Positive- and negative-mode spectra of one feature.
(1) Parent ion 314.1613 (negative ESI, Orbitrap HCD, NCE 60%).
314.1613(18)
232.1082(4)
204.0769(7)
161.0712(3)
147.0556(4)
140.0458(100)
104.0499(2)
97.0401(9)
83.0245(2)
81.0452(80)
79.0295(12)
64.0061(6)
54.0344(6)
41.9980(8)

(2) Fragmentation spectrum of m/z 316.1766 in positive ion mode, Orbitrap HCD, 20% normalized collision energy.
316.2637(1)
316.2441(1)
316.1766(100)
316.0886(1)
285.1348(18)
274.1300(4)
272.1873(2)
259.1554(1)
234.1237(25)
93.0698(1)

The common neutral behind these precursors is 315.1686 from 314.1613 as [M-H]-; 315.1693 from 316.1766 as [M+H]+.
What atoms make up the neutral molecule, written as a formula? C16H21N5O2. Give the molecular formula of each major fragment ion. from the [M+H]+ precursor, 285.1348 C15H17N4O2+; 274.1300 C13H16N5O2+; 234.1237 C12H16N3O2+. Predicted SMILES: Cc1cnn(C2CC3CCC(C2)N3c2cc(=O)n(C)c(=O)[nH]2)c1.
